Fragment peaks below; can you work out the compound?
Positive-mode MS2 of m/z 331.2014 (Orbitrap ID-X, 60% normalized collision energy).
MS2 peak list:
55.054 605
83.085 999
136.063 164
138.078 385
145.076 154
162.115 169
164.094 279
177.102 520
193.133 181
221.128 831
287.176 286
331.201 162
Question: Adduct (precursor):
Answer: [M+H]+
Question: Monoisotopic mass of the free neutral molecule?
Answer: 330.1943
Question: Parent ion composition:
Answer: C19H27N2O3+
Question: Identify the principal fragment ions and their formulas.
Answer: 221.128 C12H17N2O2+; 177.102 C10H13N2O+; 138.078 C7H10N2O+; 83.085 C6H11+; 55.054 C4H7+
Question: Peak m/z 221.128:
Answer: C12H17N2O2+
Question: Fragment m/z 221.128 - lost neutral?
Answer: C7H10O
Question: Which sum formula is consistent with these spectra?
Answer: C19H26N2O3
Question: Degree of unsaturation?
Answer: 8
Question: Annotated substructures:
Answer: amide, lactam, methoxy, benzene ring
Question: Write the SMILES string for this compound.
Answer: COc1cc(NC(=O)C2CCCCC2)ccc1N1CCCCC1=O
